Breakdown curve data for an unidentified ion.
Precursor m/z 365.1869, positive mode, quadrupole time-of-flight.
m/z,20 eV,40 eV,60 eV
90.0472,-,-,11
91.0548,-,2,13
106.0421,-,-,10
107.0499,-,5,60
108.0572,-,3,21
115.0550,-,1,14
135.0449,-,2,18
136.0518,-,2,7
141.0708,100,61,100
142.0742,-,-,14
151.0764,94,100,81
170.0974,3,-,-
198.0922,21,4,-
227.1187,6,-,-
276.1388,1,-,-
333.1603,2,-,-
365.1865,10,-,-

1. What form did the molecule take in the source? [M+H]+
2. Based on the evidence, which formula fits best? C22H24N2O3
3. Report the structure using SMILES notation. COc1ccc(CNC(=O)N(C)Cc2ccc3ccccc3c2)cc1OC
